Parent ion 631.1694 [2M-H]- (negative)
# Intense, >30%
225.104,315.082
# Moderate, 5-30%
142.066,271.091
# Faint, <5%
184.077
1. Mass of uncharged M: 316.0882
2. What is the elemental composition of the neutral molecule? C16H16N2O3S
3. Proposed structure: Cc1cc(C(=O)NC2(C(=O)O)CCSC2)c2ccccc2n1
4. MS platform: Bruker timsTOF Pro 2
5. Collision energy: 20/40/60 eV combined
6. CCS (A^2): 240.5
